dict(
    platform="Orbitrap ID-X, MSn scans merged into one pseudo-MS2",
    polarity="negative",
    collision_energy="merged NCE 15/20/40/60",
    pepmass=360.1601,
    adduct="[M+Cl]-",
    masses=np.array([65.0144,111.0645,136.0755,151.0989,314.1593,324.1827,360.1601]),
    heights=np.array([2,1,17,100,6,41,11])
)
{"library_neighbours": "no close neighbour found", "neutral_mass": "325.1903", "candidate_formulas": "C10H25ClFN9 (+0.5 ppm), C18H23N5O (+1.3 ppm), C10H27N7O3S (+3.4 ppm); 10 CHNOPSFCl formulas within 5 ppm", "formula": "C18H23N5O", "fragments": "324.1827 C18H22N5O-; 151.0989 C7H11N4-; 136.0755 C6H8N4-", "smiles": "Cc1cc(NC(=O)NC2Cc3ccccc3C2C)c(N(C)C)nn1"}
